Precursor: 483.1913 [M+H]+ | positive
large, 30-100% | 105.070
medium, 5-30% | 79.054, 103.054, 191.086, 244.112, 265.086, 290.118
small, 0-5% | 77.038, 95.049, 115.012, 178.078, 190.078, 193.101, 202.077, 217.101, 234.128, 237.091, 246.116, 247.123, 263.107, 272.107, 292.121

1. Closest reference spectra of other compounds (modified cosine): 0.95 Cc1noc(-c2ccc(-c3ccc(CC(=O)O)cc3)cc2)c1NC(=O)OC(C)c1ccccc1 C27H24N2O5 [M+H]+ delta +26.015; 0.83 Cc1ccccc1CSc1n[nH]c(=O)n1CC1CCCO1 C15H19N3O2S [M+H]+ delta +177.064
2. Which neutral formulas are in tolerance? C18H30F3N6O2PS (-0.1 ppm), C29H26N2O5 (-0.3 ppm), C19H36Cl2F3N2O2P (-0.7 ppm), C17H35FO12S (+1.4 ppm), C27H25F3N2O3 (+4.8 ppm); 152 CHNOPSFCl formulas within 5 ppm
3. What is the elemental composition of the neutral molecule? C29H26N2O5
4. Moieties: carboxylic acid, carbamate, benzene ring
5. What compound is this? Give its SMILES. Cc1noc(-c2ccc(-c3ccc(C4(C(=O)O)CC4)cc3)cc2)c1NC(=O)OC(C)c1ccccc1
6. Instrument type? Orbitrap ID-X
7. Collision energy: 60% (normalized)
